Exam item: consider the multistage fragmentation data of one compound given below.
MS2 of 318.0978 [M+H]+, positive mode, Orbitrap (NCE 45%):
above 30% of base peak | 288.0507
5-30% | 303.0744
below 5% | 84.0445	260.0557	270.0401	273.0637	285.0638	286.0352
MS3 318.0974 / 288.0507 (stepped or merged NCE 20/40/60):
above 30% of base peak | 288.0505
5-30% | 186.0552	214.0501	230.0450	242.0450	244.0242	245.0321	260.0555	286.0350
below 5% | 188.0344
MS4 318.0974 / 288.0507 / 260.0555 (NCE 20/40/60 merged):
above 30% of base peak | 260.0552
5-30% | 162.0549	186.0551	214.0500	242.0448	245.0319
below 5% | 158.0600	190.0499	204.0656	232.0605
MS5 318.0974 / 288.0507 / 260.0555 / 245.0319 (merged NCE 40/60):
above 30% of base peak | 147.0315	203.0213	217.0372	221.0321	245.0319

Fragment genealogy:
C16H16NO6+, minus C2H6 gives C14H10NO6+, minus CO gives C13H10NO5+, minus CH3 gives C12H7NO5+
{"formula": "C16H15NO6", "class": "Quinolines and derivatives / Benzoquinolines", "np_class": "Alkaloids > Anthranilic acid alkaloids", "smiles": "COc1c(O)ccc2c(=O)c3c(O)cc(O)c(OC)c3n(C)c12", "name": "buxifoliadine-H"}
